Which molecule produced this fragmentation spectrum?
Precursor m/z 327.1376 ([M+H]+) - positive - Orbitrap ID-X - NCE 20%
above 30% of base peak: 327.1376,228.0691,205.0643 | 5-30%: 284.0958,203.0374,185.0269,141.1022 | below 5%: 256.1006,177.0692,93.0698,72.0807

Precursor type [M+H]+; M(neutral) = 327.1376 - 1.0073 = 326.1303 Da.
Of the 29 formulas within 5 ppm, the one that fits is C15H22N2O4S (+0.9 ppm, RDBE 6).
Interpreting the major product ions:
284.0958 C13H18NO4S+, loss of C2H5N
228.0691 C10H14NO3S+, loss of C5H9NO
205.0643 C7H13N2O3S+, loss of C8H10O
185.0269 C8H9O3S+, loss of C7H14N2O
141.1022 C7H13N2O+, loss of C8H10O3S
Portions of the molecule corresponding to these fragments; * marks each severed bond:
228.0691 *CN(C)S(=O)(=O)c1cc(C)ccc1OC
205.0643 *S(=O)(=O)N(C)CC(=O)N1CCCC1
185.0269 *S(=O)(=O)c1cc(C)ccc1OC
141.1022 *N(C)CC(=O)N1CCCC1
The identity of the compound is COc1ccc(C)cc1S(=O)(=O)N(C)CC(=O)N1CCCC1, formula C15H22N2O4S.
